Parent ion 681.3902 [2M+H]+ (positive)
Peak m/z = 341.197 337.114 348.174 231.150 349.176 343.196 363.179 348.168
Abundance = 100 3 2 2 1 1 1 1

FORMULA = C19H24N4O2
FRAGMENTS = 341.197 C19H25N4O2+
SMILES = Cc1ccccc1CC(=O)N1CCN(Cc2nc(C3CC3)no2)CC1
INSTRUMENT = Bruker timsTOF Pro 2
COLLISION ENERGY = 20 eV
CCS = 259.3
